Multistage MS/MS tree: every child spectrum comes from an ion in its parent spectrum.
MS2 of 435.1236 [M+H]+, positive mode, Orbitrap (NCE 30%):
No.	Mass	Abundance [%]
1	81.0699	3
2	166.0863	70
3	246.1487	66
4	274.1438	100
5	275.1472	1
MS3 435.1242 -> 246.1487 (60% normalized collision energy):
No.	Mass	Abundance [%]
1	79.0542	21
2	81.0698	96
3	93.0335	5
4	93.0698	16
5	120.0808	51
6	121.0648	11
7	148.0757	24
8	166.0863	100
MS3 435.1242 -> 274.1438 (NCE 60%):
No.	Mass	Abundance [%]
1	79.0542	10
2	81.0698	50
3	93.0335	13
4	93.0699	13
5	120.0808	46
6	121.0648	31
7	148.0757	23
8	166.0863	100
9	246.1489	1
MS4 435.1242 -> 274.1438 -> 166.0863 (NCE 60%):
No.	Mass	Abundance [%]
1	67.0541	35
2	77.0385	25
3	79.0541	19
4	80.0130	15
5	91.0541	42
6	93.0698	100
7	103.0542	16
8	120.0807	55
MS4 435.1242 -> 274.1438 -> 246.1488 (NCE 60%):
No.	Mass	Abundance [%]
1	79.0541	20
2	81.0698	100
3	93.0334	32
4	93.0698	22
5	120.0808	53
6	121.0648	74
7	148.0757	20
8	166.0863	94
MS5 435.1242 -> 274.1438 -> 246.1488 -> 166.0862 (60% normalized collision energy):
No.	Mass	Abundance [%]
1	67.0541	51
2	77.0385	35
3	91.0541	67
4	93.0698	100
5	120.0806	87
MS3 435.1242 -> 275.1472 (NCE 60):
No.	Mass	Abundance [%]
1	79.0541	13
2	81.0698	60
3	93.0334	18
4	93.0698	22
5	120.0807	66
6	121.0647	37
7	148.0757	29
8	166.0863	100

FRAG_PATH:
C22H25Cl2N2O3+ -(C7H5Cl2NO)-> C15H20NO2+
C22H25Cl2N2O3+ -(C6H5Cl2N)-> C16H20NO3+ -(C7H8O)-> C9H12NO2+
C22H25Cl2N2O3+ -(C6H5Cl2N)-> C16H20NO3+ -(CO)-> C15H20NO2+ -(C6H8)-> C9H12NO2+
Composition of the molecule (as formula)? C22H24Cl2N2O3
Tentative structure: O=C(Nc1ccc(Cl)c(Cl)c1)C1CCC(N2C(=O)C3C4CCC(C4)C3C2=O)CC1
